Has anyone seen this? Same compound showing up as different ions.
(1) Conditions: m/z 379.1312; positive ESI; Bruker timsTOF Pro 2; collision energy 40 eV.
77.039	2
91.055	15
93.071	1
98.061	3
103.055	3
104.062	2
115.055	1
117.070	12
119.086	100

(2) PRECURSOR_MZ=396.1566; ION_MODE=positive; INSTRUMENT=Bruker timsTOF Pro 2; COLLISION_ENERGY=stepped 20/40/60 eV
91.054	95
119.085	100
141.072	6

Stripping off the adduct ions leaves 378.1239 from 379.1312 as [M+H]+, 378.1228 from 396.1566 as [M+NH4]+.
Question: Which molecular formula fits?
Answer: C16H21F3N2O3S
Question: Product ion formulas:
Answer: from the [M+H]+ precursor, 117.070 C9H9+; 98.061 C5H8NO+
Question: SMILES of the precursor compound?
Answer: N(CCc1ccc(C)cc1)(CC(F)(F)F)C(=O)C1CCN(C)S1(=O)=O
